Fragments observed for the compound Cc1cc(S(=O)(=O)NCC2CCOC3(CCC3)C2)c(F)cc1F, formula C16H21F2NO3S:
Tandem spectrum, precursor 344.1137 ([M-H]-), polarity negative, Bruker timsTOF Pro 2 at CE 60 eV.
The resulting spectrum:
Tall (> 30 %): 107.030 [C7H4F-] 109.045 [C7H6F-] 127.036 [C7H5F2-]
Medium (5–30 %): 64.969 [HO2S-] 77.965 [NO2S-] 121.033 122.040 124.056 173.009 186.002
Short (≤ 5 %): 88.026 104.051 122.047 142.047 171.999 188.018
CCS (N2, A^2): 197.6
